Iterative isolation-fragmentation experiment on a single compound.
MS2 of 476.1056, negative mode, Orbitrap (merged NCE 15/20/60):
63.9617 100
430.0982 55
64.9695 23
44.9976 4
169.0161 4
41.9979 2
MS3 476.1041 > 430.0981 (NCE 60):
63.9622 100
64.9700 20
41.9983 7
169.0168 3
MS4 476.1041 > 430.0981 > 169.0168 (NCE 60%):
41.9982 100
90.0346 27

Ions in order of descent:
C22H23ClN3O5S- -(CH2O2)-> C21H21ClN3O3S- -(C14H15NO2S)-> C7H6ClN2O-
Q: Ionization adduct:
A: [M+HCOO]-
Q: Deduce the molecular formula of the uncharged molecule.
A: C21H22ClN3O3S
Q: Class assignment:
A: Benzene and substituted derivatives / Sulfanilides
Q: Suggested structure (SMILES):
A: O=C(NCCc1c[nH]c2ccccc12)c1ccc(Cl)c(N2CCCCS2(=O)=O)c1
